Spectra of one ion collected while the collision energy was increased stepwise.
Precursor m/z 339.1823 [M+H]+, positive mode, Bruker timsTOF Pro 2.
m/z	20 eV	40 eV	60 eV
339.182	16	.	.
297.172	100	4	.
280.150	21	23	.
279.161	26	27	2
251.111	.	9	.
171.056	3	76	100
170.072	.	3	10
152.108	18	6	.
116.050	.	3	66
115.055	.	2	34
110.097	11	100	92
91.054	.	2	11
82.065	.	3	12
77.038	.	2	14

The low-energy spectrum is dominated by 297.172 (C17H21N4O+), the high-energy spectrum by 171.056 (C10H7N2O+).
- What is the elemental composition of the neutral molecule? C19H22N4O2
- Give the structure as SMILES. CC(=O)N1CCCC1C1(NC(=O)c2cc(-c3ccccc3)[nH]n2)CC1
